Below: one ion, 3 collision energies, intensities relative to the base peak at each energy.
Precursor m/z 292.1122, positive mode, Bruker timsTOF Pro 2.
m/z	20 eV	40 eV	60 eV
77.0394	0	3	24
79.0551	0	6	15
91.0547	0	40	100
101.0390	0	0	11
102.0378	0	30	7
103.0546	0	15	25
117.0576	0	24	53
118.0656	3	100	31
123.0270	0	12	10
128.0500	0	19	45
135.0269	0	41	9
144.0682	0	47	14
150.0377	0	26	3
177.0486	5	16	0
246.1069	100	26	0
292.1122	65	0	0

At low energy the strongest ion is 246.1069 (C13H16N3S+), but at high energy 91.0547 (C7H7+) outgrows it.
Adduct	[M+H]+
Fragments	246.1069 C13H16N3S+; 128.0500 C9H6N+; 118.0656 C8H8N+; 117.0576 C8H7N+; 103.0546 C8H7+; 101.0390 C8H5+; 91.0547 C7H7+; 79.0551 C6H7+
Formula	C14H17N3O2S
Name	(2R)-3-phenyl-2-{[3-(propan-2-yl)-1,2,4-thiadiazol-5-yl]amino}propanoic acid
Smiles	CC(C)c1nsc(NC(Cc2ccccc2)C(=O)O)n1
